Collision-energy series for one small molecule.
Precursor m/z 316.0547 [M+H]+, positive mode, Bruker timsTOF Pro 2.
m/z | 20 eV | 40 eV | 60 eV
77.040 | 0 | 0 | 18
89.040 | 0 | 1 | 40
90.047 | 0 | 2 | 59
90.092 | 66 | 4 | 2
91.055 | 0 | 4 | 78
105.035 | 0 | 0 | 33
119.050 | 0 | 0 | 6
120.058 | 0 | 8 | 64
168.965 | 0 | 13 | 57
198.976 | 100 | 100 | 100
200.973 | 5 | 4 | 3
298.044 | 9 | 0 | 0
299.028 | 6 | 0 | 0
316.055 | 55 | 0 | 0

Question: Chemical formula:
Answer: C13H18BrNO3
Question: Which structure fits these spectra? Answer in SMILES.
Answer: CCC(CO)NC(=O)Cc1cc(OC)ccc1Br
